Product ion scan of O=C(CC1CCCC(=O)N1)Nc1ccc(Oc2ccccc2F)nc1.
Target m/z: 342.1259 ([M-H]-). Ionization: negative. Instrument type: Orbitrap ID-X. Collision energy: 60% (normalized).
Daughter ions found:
Abundant [> 30 %]: m/z 108.0324 [C5H4N2O-],183.0556 [C11H7N2O-]
Less abundant [5–30 %]: m/z 95.0297 [C6H4F-],203.0616
Low abundance [≤ 5 %]: m/z 41.9982 [CNO-],93.0341 [C6H5O-]
